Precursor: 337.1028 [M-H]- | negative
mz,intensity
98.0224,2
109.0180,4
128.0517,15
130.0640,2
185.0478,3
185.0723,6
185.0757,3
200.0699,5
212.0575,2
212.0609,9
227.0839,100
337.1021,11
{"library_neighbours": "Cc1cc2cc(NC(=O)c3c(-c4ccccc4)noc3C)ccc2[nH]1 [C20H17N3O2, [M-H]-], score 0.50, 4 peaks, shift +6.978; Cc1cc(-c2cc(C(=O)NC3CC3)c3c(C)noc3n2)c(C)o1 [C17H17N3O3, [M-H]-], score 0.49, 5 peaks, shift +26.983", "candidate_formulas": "C18H23ClO2S (-1.9 ppm), C19H18N2O2S (+3.5 ppm), C11H14F4N6O2 (-4.0 ppm), C9H16F2N8O2S (+4.7 ppm); 79 CHNOPSFCl formulas within 10 ppm", "formula": "C19H18N2O2S", "smiles": "CC1(CNC(=O)c2cnc3ccccc3c2)OCCc2sccc21", "instrument": "Bruker timsTOF Pro 2", "collision_energy": "20/40/60 eV combined", "ccs": "184.9"}
